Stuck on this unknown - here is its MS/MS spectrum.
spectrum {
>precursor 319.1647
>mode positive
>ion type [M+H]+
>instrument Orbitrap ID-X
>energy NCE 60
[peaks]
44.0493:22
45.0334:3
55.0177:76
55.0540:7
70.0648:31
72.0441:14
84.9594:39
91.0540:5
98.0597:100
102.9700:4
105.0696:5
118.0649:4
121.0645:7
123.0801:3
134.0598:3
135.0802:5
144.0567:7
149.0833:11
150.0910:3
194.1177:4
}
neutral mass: 318.1580
diagnostic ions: 91.0540 = benzyl/tropylium
formula: C17H22N2O4
rdbe: 8
smiles: c1c(OC)cccc1C1CN(C(=O)C2CCCC(=O)N2)CCO1
